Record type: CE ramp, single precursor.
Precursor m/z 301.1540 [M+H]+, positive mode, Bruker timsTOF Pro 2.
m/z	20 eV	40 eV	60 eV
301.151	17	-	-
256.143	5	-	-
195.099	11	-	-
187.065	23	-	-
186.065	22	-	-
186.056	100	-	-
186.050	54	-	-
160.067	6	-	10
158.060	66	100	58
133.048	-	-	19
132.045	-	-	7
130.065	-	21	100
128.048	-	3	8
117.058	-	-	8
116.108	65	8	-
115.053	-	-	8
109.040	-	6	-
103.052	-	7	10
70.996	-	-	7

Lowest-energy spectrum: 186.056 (C11H8NO2+) on top. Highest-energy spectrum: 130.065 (C9H8N+) on top.
Fragments: 187.065 C11H9NO2+; 186.056 C11H8NO2+; 158.060 C10H8NO+; 130.065 C9H8N+; 116.108 C6H14NO+
Formula: C17H20N2O3
Smiles: OC1CC(CN(C)C(=O)Cc2cc3ccccc3[nH]c2=O)C1
